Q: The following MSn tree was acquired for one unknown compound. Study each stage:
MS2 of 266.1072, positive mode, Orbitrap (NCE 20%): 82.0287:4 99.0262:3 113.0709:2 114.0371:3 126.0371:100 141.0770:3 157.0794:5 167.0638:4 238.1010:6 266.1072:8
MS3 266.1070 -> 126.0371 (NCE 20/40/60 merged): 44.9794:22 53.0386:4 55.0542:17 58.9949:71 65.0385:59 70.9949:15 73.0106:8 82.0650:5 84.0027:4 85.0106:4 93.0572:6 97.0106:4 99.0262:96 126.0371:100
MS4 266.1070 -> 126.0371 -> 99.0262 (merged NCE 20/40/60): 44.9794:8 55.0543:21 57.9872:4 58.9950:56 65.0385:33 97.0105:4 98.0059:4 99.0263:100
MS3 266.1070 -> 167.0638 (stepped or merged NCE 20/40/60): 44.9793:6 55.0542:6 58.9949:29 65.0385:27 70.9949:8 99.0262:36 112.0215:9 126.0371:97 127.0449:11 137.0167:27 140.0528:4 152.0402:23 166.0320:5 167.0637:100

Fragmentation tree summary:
C11H16N5OS+ -(C5H8N4O)-> C6H8NS+ -(CHN)-> C5H7S+
C11H16N5OS+ -(C3H5N3O)-> C8H11N2S+
adduct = [M+H]+
formula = C11H15N5OS
smiles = CCc1cnc(CN(C)C(=O)c2cnnn2C)s1
